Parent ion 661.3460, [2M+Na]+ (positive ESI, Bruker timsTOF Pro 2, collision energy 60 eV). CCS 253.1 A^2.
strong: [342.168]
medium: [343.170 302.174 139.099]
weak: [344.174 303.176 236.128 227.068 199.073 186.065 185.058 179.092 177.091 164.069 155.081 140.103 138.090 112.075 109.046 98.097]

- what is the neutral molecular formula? C18H25NO4
- Please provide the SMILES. CN(CC1(CO)CC1)C(=O)COc1cccc2c1OC(C)(C)C2
